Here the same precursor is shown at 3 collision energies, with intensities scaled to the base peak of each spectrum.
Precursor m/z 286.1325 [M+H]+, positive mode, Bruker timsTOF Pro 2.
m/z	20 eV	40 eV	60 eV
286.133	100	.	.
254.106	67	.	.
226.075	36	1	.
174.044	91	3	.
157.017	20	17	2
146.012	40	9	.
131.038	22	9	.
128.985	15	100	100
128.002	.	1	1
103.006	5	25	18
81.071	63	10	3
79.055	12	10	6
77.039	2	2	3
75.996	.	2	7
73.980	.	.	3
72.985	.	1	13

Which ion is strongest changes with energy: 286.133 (C13H21ClN3O2+) at the low end, 128.985 (C4H2ClN2O+) at the high end.
{"fragments": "254.106 C12H17ClN3O+; 226.075 C10H13ClN3O+; 174.044 C6H9ClN3O+; 157.017 C6H6ClN2O+; 146.012 C4H5ClN3O+; 131.038 C5H8ClN2+; 128.985 C4H2ClN2O+; 103.006 C3H4ClN2+", "formula": "C13H20ClN3O2", "smiles": "CCn1ncc(Cl)c1C(=O)NC1(CCOC)CCC1", "name": "4-chloro-1-ethyl-N-[1-(2-methoxyethyl)cyclobutyl]-1H-pyrazole-5-carboxamide"}
